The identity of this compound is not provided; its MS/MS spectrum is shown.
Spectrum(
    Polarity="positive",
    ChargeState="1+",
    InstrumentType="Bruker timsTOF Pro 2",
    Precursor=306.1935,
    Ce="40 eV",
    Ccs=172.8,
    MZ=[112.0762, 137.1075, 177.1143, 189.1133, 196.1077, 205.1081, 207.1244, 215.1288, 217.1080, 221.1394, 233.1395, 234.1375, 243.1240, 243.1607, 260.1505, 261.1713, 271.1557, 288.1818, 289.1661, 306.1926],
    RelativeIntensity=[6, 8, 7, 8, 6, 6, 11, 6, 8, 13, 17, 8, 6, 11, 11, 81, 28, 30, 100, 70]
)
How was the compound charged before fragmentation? [M+H]+. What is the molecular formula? C15H23N5O2. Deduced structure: NC(=O)C1CCCN(c2cc(N3CCCC3CO)ncn2)C1.
